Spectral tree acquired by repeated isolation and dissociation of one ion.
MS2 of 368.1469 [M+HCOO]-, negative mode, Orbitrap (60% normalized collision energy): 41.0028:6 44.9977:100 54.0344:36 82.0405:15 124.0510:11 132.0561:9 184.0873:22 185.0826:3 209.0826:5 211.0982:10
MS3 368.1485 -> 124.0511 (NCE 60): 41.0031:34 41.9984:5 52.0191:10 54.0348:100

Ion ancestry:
C17H18N7O3- -(C12H12N4O2)-> C5H6N3O-
Based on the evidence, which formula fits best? C16H17N7O
Propose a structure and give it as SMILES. Cc1cc(N2CC(O)(c3cnnn3C)C2)nc(-c2ccccn2)n1
